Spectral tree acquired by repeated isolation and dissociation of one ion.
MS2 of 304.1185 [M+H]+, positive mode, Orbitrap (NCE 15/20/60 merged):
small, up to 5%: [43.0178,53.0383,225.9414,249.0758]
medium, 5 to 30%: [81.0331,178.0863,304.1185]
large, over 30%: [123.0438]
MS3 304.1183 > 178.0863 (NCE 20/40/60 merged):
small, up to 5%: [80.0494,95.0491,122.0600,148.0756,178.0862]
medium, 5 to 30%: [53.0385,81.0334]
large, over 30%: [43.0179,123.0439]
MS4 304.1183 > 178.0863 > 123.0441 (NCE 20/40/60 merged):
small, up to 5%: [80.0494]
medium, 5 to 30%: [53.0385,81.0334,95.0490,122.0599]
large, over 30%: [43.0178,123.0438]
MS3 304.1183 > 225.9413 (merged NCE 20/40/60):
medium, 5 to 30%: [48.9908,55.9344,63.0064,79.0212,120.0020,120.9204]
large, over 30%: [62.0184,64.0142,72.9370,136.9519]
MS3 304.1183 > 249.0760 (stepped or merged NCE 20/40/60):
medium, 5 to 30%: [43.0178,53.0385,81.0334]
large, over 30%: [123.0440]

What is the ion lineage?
C16H18NO5+ -(C6H6O3)-> C10H12NO2+ -(C3H5N)-> C7H7O2+
C16H18NO5+ -(C3H5N)-> C13H13O5+
Based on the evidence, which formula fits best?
C16H17NO5
Which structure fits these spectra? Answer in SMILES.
Cc1cc(C(=O)N2CC(Oc3cc(C)oc(=O)c3)C2)c(C)o1
